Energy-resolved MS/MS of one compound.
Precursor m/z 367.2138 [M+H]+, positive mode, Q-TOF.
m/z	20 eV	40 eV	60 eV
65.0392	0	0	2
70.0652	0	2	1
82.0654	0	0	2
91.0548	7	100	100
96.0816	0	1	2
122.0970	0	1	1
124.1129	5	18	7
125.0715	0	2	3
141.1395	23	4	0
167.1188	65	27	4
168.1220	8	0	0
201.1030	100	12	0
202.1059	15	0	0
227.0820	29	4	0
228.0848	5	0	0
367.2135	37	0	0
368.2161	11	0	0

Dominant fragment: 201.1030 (C12H13N2O+) at low energy, 91.0548 (C7H7+) at high energy.
Q: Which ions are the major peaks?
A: 227.0820 C13H11N2O2+; 201.1030 C12H13N2O+; 167.1188 C9H15N2O+; 141.1395 C8H17N2+; 124.1129 C8H14N+; 91.0548 C7H7+
Q: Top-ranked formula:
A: C21H26N4O2
Q: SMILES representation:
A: O=C(Nc1cccn(Cc2ccccc2)c1=O)NC1CCN(C2CC2)CC1
Q: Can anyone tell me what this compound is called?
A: 1-(1-benzyl-2-oxo-1,2-dihydropyridin-3-yl)-3-(1-cyclopropylpiperidin-4-yl)urea
